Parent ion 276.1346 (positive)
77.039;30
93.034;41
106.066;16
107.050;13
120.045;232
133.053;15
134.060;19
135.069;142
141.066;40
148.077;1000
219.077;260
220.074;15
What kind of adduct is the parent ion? [M+H]+. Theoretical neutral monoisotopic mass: 275.1270. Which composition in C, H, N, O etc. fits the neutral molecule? C14H17N3O3. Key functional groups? amide, imide, aniline nitrogen, urea, benzene ring. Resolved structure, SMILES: c1cccc2c1N(CC(=O)NC(=O)NCC=C)CCO2. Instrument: Bruker timsTOF Pro 2. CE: stepped 20/40/60 eV. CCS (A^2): 163.3.
